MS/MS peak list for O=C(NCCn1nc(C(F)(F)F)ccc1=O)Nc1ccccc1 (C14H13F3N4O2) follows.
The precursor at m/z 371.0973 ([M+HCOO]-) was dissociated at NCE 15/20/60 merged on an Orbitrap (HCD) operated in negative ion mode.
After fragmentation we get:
[325.0913=42 (C14H12F3N4O2-) / 232.0337=8 (C8H5F3N3O2-) / 163.0121=78 (C5H2F3N2O-) / 135.0562=27 (C7H7N2O-) / 114.9994=14 / 92.0500=12 (C6H6N-) / 44.9978=100 / 41.9982=22 (CNO-)]
